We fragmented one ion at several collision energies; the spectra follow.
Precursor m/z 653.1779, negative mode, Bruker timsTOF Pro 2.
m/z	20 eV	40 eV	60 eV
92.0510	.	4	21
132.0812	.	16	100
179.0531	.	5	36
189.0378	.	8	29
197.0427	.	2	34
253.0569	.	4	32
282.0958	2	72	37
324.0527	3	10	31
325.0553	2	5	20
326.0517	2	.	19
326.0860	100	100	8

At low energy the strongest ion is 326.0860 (C18H16NO3S-), but at high energy 132.0812 (C9H10N-) outgrows it.
{"adduct": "[2M-H]-", "fragments": "326.0860 C18H16NO3S-; 282.0958 C17H16NOS-; 197.0427 C13H9S-; 189.0378 C11H9OS-; 132.0812 C9H10N-", "formula": "C18H17NO3S", "name": "1-[4-methyl-2-(phenylsulfanyl)benzoyl]azetidine-3-carboxylic acid", "smiles": "Cc1ccc(C(=O)N2CC(C(=O)O)C2)c(Sc2ccccc2)c1"}
